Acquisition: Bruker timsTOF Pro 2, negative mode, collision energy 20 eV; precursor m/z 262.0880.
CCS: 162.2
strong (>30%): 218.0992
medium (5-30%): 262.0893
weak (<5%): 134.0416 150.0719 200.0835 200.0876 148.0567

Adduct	[M-H]-
Neutral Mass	263.0958
Candidate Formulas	C14H14FNO3 (-1.9 ppm), C9H17F4NOS (-5.4 ppm), C11H15F2NO4 (-6.2 ppm), C10H10FN7O (+8.3 ppm); 19 CHNOPSFCl formulas within 10 ppm
Formula	C14H14FNO3
Precursor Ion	C14H13FNO3-
Smiles	O=C(O)C1Cc2cc(F)ccc2N(C(=O)C2CC2)C1
